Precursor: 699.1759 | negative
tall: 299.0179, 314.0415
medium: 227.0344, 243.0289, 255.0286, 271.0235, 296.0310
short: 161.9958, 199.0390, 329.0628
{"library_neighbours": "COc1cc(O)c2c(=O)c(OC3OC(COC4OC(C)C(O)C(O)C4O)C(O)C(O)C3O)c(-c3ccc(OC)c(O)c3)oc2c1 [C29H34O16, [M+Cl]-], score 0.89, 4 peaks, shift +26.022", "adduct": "[M+HCOO]-", "formula": "C29H34O17", "precursor_ion": "C30H35O19-", "fragments": "314.0415 C16H10O7-, 296.0310 C16H8O6-", "class": "Isoflavonoids / Isoflavonoid O-glycosides", "smiles": "COc1cc2occ(-c3ccc(OC4OC(COC5OC(CO)C(O)C(O)C5O)C(O)C(O)C4O)c(O)c3)c(=O)c2c(OC)c1O", "instrument": "Orbitrap ID-X", "collision_energy": "60% (normalized)"}
